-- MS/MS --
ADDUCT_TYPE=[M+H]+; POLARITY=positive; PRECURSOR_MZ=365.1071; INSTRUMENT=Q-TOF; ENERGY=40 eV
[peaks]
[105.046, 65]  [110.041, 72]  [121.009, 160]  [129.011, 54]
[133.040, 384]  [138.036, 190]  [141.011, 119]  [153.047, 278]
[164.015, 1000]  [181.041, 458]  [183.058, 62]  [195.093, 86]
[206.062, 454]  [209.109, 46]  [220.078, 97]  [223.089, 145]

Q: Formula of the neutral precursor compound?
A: C18H18ClFN2O3
Q: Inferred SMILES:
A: CC(C)C(Oc1ccc(Cl)cc1)C(=O)Nc1ccc(F)c(C(N)=O)c1
Q: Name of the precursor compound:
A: 5-[2-(4-chlorophenoxy)-3-methylbutanamido]-2-fluorobenzamide
